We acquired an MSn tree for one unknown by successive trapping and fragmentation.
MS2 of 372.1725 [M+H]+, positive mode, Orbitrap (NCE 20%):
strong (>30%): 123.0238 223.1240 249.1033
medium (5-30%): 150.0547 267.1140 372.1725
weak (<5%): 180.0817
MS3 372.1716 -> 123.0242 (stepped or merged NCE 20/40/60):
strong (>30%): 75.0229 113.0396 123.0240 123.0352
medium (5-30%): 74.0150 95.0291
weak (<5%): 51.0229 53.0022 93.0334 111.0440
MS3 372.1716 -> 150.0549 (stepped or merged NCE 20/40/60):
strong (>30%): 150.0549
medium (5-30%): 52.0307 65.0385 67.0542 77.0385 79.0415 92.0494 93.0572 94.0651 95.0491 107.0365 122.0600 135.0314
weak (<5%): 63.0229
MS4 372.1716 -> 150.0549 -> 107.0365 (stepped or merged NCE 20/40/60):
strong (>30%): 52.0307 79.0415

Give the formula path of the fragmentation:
C20H23FN3O3+ -(C13H19N3O2)-> C7H4FO+
C20H23FN3O3+ -(C12H15FN2O)-> C8H8NO2+ -(C2H3O)-> C6H5NO+
Formula: C20H22FN3O3
Smiles: COc1ccccc1NC(=O)N1CCCN(C(=O)c2cccc(F)c2)CC1
